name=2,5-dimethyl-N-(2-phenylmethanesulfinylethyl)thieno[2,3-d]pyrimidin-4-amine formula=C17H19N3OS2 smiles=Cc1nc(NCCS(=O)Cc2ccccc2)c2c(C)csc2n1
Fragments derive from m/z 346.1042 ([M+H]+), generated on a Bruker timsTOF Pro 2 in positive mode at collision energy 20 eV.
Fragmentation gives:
255.050	100	C10H13N3OS2+
206.075	13	C10H12N3S+
346.105	13	C17H20N3OS2+
192.060	3	C9H10N3S+
193.067	3
CCS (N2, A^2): 178.3
